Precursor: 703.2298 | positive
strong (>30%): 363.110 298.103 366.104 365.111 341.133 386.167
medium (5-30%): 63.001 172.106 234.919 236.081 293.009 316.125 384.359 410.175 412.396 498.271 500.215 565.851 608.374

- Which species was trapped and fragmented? [2M+Na]+
- Top-ranked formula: C16H21ClN2O4
- Any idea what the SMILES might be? COCC1(C(N)=O)CCCN1C(=O)COc1ccc(Cl)cc1C
- MS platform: Bruker timsTOF Pro 2
- Collision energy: 40 eV
- Collision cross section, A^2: 234.4
